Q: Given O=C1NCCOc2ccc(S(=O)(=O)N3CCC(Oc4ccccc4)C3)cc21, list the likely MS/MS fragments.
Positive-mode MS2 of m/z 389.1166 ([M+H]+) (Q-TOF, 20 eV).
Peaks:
(68.0493 2) "C4H6N+"
(70.0651 4) "C4H8N+"
(146.0599 3) "C9H8NO+"
(162.0549 9) "C9H8NO2+"
(162.0917 2) "C10H12NO+"
(226.0174 100) "C9H8NO4S+"
(228.0184 8) "C8H8N2O4S+"
(295.0750 86) "C13H15N2O4S+"
(297.0735 8)
(330.1316 5)
(389.1175 74) "C19H21N2O5S+"
